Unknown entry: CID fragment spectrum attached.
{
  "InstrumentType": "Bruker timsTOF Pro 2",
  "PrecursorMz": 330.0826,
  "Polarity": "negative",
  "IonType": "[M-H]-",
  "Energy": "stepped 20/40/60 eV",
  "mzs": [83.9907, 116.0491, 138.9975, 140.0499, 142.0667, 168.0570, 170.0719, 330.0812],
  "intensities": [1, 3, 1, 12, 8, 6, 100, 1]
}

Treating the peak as [M-H]- leaves a neutral of 330.0826 + 1.0073 = 331.0899 Da.
Elemental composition C15H14FN5OS (-1.3 ppm, RDBE 11), picked from 64 formulas within 10 ppm.
Interpreting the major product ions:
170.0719 C10H8N3-, loss of C5H5FN2OS
168.0570 C10H6N3-, loss of C5H7FN2OS
142.0667 C10H8N-, loss of C5H5FN4OS
140.0499 C10H6N-, loss of C5H7FN4OS
These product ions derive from O=C(NCc1nccs1)Nc1ccnn1Cc1ccccc1F, molecular formula C15H14FN5OS.
